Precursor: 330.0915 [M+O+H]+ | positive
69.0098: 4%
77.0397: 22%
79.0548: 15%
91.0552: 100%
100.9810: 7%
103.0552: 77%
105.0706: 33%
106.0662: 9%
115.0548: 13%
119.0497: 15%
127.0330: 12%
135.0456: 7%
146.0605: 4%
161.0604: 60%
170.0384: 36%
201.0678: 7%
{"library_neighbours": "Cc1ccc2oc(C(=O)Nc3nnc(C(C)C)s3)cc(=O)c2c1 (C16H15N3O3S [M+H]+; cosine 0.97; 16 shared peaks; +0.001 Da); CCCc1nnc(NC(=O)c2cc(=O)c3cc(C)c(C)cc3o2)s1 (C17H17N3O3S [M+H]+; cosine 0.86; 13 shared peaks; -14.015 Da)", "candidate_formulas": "C10H21Cl2N5S (-0.5 ppm), C15H20ClNO2S (-3.3 ppm), C9H12FN9OS (+7.5 ppm), C13H11N7O3 (-9.7 ppm), C16H12FN3O3 (+9.7 ppm); 52 CHNOPSFCl formulas within 10 ppm", "formula": "C15H20ClNO2S", "precursor_ion": "C15H21ClNO3S+", "fragments": "170.0384 C8H9ClNO+; 103.0552 C8H7+; 91.0552 C7H7+; 79.0548 C6H7+; 77.0397 C6H5+", "smiles": "CSC1(CNC(=O)Cc2cccc(Cl)c2)CCOCC1", "name": "2-(3-chlorophenyl)-N-{[4-(methylsulfanyl)oxan-4-yl]methyl}acetamide", "instrument": "Bruker timsTOF Pro 2", "collision_energy": "60 eV", "ccs": "181.2"}
